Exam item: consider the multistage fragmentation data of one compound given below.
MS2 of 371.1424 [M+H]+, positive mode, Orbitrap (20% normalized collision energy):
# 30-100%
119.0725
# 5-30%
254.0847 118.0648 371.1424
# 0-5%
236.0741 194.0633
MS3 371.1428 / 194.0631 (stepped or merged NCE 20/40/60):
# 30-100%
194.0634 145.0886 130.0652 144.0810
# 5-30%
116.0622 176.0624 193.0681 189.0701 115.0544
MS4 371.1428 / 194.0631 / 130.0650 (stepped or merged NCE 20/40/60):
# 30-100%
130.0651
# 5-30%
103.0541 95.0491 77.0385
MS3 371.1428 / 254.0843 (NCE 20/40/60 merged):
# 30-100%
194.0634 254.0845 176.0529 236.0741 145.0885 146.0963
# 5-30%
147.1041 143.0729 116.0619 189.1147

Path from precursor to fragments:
C20H23N2O3S+, minus C10H11NO2 gives C10H12NOS+, minus CH4OS gives C9H8N+
C20H23N2O3S+, minus C8H7N gives C12H16NO3S+
Provide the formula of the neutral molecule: C20H22N2O3S. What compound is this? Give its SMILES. CC(=O)N1CCc2ccc(S(=O)(=O)N3CCc4ccccc43)cc2CC1.
